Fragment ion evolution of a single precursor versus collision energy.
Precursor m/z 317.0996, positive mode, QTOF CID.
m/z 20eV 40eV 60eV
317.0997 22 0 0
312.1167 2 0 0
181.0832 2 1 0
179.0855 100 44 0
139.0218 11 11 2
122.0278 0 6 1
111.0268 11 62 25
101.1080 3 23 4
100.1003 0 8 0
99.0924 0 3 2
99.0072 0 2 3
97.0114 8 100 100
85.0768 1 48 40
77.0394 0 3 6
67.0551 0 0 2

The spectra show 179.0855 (C6H15N2O2S+) as the strongest signal at low energy, with 97.0114 (C5H5S+) taking its place at high energy.
- Note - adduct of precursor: [M+H]+
- Which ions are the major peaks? 179.0855 C6H15N2O2S+; 139.0218 C7H7OS+; 111.0268 C6H7S+; 101.1080 C5H13N2+; 97.0114 C5H5S+
- So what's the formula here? C13H20N2O3S2
- Connectivity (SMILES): CC1CN(C(=O)CCc2ccsc2)CCN1S(C)(=O)=O
- What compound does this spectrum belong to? 1-[(3S)-4-methanesulfonyl-3-methylpiperazin-1-yl]-3-(thiophen-3-yl)propan-1-one
